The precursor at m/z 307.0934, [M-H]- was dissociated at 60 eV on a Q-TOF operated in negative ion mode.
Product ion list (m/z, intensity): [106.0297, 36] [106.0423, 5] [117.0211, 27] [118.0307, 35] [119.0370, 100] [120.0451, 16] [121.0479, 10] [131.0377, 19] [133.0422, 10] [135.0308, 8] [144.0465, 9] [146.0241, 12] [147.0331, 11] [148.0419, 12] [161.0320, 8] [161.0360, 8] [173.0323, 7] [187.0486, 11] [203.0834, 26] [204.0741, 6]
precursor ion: C14H15N2O6-
fragments: 203.0834 C11H11N2O2-; 131.0377 C8H5NO-; 120.0451 C7H6NO-; 118.0307 C7H4NO-; 106.0297 C6H4NO-
formula: C14H16N2O6
groups: carboxylic acid; amide; lactam; methoxy; benzene ring
smiles: COCCN(CC(=O)O)C(=O)c1ccc2c(c1)NC(=O)CO2
name: 2-[N-(2-methoxyethyl)-1-(3-oxo-3,4-dihydro-2H-1,4-benzoxazin-6-yl)formamido]acetic acid
